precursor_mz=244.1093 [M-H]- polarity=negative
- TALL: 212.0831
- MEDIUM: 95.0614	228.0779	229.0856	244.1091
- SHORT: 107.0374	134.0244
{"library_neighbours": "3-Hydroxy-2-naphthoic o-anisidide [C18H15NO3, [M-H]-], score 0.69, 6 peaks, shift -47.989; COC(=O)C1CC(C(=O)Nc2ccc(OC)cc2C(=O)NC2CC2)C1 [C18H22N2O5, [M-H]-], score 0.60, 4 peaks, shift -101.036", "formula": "C13H15N3O2", "fragments": "229.0856 C12H11N3O2-; 228.0779 C12H10N3O2-; 212.0831 C12H10N3O-; 107.0374 C6H5NO-; 95.0614 C5H7N2-", "smiles": "O(C)c1ccccc1NC(=O)c1cc(CC)n[nH]1", "name": "3-ethyl-N-(2-methoxyphenyl)-1H-pyrazole-5-carboxamide", "instrument": "Bruker timsTOF Pro 2", "collision_energy": "20 eV", "ccs": "159.8"}
